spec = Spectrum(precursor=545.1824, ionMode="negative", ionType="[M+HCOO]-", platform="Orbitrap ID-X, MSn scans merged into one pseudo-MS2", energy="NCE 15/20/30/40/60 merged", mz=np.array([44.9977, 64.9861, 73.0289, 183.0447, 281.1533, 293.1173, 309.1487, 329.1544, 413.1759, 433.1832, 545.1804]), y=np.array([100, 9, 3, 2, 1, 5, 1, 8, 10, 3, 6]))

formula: C25H31F3O5S
name: Fluticasone propionate
smiles: CCC(=O)OC1(C(=O)SCF)C(C)CC2C3CC(F)C4=CC(=O)C=CC4(C)C3(F)C(O)CC21C
